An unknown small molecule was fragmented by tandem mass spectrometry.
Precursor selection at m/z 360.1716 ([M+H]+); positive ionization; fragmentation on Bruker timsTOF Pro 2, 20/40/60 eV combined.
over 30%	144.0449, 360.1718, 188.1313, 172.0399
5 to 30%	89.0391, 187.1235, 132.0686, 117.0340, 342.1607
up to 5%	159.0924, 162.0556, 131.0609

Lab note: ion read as [M+H]+, so M = 360.1716 - 1.0073 = 359.1643 Da.
Formula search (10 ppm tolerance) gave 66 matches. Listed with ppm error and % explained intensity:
C19H22FN3O3 -0.5 ppm, 98%
C22H21N3O2 +2.6 ppm, 100%
C12H19F2N9O2 +3.7 ppm, 88%
Fragment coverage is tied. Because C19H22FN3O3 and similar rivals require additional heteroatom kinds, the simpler C22H21N3O2 is chosen (+2.6 ppm; RDBE 14).
Given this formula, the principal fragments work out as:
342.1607 C22H20N3O+, loss of water (H2O)
188.1313 C12H16N2+, loss of C10H6NO2
187.1235 C12H15N2+, loss of C10H7NO2
172.0399 C10H6NO2+, loss of C12H16N2
159.0924 C10H11N2+, loss of C12H11NO2
144.0449 C9H6NO+, loss of C13H16N2O
132.0686 C8H8N2+, loss of C14H14NO2
117.0340 C8H5O+, loss of C14H17N3O
89.0391 C7H5+, loss of C15H17N3O2
The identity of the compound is O=C(c1cc2ccccc2c(=O)[nH]1)N1CC2CCCCN2c2ccccc21, formula C22H21N3O2.
